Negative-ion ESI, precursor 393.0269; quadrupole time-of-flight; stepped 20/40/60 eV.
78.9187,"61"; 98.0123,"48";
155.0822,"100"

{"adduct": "[M+HCOO]-", "formula": "C13H15BrF2N2O2", "precursor_ion": "C14H16BrF2N2O4-", "diagnostic_ions": "78.9187 = bromide", "smiles": "CC(C)CN(CC(N)=O)C(=O)c1cc(F)c(F)cc1Br", "name": "2-[1-(2-bromo-4,5-difluorophenyl)-N-(2-methylpropyl)formamido]acetamide"}
